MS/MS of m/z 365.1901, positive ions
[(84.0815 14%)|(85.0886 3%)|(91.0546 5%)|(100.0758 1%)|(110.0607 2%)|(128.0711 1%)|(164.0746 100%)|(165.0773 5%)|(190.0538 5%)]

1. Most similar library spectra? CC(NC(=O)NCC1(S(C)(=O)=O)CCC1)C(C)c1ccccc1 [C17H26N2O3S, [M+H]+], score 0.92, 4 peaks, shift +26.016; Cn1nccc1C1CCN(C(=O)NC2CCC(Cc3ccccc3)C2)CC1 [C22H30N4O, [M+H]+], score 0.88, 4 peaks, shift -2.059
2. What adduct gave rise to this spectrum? [M+H]+
3. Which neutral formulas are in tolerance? C19H28N2O3S (+2.1 ppm), C24H25FO2 (-2.8 ppm), C17H25FN6S (-4.7 ppm), C16H30Cl2N4O (+8.7 ppm); 58 CHNOPSFCl formulas within 10 ppm
4. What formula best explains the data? C19H28N2O3S
5. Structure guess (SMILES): C1CC(CS(C)(=O)=O)CN1C(=O)NC1CCC(Cc2ccccc2)C1
6. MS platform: Bruker timsTOF Pro 2
7. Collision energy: 40 eV
8. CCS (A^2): 183.3
